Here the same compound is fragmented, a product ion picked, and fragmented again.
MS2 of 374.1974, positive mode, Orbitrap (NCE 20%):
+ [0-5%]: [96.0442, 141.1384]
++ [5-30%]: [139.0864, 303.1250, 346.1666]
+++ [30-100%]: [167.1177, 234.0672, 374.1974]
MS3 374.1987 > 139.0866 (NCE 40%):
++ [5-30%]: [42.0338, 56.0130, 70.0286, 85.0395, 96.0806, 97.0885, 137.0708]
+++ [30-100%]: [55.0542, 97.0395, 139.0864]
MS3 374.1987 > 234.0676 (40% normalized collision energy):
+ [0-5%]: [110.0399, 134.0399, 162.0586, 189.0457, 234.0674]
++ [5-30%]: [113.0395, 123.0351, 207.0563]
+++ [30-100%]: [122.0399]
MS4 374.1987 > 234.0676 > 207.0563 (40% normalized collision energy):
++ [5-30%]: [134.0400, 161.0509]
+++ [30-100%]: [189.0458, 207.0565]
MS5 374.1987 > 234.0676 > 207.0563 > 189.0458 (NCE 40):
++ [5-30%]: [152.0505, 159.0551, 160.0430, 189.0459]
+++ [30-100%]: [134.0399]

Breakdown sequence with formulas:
C19H25FN5O2+ -(C12H14FN3O)-> C7H11N2O+
C19H25FN5O2+ -(C8H16N2)-> C11H9FN3O2+ -(CHN)-> C10H8FN2O2+ -(H2O)-> C10H6FN2O+
{"adduct": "[M+H]+", "formula": "C19H24FN5O2", "smiles": "NC(=O)C1CC(C(=O)N2CCC(N3CCCC3)C2)=NN1c1ccc(F)cc1"}
